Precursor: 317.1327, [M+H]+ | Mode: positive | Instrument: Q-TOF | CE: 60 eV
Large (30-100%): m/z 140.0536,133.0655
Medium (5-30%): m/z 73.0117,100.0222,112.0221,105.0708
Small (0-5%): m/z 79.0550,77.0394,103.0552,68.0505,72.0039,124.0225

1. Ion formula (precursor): C17H21N2O2S+
2. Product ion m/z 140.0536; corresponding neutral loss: C10H11NO2
3. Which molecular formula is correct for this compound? C17H20N2O2S
4. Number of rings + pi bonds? 9
5. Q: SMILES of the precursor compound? Cc1csc(C(C)(C)NC(=O)Cc2ccc3c(c2)CCO3)n1
